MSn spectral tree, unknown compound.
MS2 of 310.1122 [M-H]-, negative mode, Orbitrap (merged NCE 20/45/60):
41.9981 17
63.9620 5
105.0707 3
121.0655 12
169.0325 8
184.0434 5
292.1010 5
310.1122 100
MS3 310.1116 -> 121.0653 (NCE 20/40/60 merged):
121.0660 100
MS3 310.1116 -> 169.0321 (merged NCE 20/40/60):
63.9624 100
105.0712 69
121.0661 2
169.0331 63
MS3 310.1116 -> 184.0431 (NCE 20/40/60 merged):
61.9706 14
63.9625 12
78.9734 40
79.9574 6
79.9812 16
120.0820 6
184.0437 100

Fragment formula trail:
C15H20NO4S- -(C7H11NO2)-> C8H9O2S-
C15H20NO4S- -(C7H10O2)-> C8H10NO2S-
Formula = C15H21NO4S
Smiles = c1cc(C)cc(C)c1S(=O)(=O)NC(=O)C1CCOC(C)C1
